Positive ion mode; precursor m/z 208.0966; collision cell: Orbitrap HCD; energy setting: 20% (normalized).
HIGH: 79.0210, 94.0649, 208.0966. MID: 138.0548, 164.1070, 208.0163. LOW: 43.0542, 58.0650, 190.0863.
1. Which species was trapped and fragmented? [M+H]+
2. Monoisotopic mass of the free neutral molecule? 207.0895
3. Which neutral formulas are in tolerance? C9H15F2NS (0.0 ppm), C11H13NO3 (-1.1 ppm), C6H14ClN5O (+3.1 ppm), C5H14N5O2P (+3.9 ppm)
4. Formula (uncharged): C11H13NO3
5. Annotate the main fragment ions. 190.0863 C11H12NO2+; 164.1070 C10H14NO+; 138.0548 C7H8NO2+; 94.0649 C6H8N+; 58.0650 C3H8N+
6. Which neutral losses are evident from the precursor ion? H2O (water) to 190.0863, CO2 (carbon dioxide) to 164.1070
7. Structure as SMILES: CC(C)C(=O)Nc1ccc(C(=O)O)cc1
8. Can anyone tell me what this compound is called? 4-(isobutyrylamino)benzoic acid
